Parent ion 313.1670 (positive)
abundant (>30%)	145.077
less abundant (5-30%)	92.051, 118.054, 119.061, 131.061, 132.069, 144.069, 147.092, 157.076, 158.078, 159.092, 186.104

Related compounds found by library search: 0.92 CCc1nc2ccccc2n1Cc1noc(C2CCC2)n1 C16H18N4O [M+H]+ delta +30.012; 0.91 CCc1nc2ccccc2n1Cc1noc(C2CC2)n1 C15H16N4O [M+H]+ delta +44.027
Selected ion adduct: [M+H]+
Molecular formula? C17H20N4O2
Determine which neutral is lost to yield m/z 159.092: C7H10N2O2
double_bond_equivalents: 10
Notes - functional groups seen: benzene ring; imidazole
Best-matching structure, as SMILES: C1CC(c2nc(Cn3c(CC)nc4ccccc43)no2)CCO1
Instrument: Bruker timsTOF Pro 2
CE: 60 eV
CCS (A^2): 177.8
